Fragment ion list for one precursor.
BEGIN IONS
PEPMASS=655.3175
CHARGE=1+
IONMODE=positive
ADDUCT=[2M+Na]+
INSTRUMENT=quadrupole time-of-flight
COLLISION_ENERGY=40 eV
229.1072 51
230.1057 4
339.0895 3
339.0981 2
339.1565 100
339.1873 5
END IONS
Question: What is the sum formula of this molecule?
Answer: C15H20N6O2
Question: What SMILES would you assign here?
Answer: NC(=O)c1cc(C2CCCN(Cc3nc(C4CC4)no3)C2)n[nH]1
